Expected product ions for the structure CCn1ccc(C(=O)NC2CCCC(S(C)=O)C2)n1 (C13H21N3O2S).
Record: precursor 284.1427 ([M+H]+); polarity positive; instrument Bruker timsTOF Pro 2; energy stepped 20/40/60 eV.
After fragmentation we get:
m/z       Rel. Int. annotation
-----------------------------
81.071    47        C6H9+
95.025    335       C4H3N2O+
122.072   25        C6H8N3+
123.056   999       C6H7N2O+
140.083   237       C6H10N3O+
220.146   967       C12H18N3O+
284.144   105       C13H22N3O2S+
CCS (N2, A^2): 163.5
